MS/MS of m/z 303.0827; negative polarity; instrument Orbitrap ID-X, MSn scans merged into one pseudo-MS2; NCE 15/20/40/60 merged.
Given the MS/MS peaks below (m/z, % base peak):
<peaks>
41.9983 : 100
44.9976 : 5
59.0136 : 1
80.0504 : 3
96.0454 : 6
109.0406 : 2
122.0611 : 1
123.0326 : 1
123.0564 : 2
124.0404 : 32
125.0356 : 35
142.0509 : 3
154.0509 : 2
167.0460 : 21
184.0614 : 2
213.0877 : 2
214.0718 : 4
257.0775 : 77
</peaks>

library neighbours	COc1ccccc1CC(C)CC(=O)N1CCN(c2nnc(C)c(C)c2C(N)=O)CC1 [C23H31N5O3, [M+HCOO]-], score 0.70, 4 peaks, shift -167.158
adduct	[M+HCOO]-
neutral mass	258.0852
formula	C10H14N2O6
precursor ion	C11H15N2O8-
rdbe	5
class	Nucleosides, nucleotides, and analogues / Pyrimidine nucleosides
np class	Carbohydrates > Nucleosides > Pyrimidine nucleos(t)ides
name	5-Methyluridine
smiles	Cc1cn(C2OC(CO)C(O)C2O)c(=O)[nH]c1=O
reported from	Ctenodiscus crispatus
